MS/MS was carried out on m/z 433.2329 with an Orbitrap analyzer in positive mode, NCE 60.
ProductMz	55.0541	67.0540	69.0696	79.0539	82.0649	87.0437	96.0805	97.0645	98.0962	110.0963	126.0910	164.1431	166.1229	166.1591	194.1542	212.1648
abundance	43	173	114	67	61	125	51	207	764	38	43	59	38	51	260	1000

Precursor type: [M+H]+
Possible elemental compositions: C13H30F2N8O6 (0.0 ppm), C23H32N2O6 (-1.0 ppm), C25H37O2PS (+1.0 ppm); 58 CHNOPSFCl formulas within 5 ppm
Elemental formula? C23H32N2O6
Give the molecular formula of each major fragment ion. 212.1648 C12H22NO2+, 194.1542 C12H20NO+, 98.0962 C6H12N+
Chemotaxonomic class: Benzisoxazoles
What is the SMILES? OC1(CN2CCC(COc3noc4cccc(OC5CCOC5)c34)CC2)CCOCC1
